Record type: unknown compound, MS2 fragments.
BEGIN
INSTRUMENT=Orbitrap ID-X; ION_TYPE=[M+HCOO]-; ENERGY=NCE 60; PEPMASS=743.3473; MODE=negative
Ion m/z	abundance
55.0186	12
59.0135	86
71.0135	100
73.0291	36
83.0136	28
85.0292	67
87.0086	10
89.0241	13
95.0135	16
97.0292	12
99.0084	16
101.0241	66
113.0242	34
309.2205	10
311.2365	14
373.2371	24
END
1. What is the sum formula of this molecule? C35H54O14
2. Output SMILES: CC12CCC(OC3OC(CO)C(O)C(OC4OC(CO)C(O)C(O)C4O)C3O)CC1CCC1C2CCC2(C)C(=C3COC(=O)C3)CCC12O
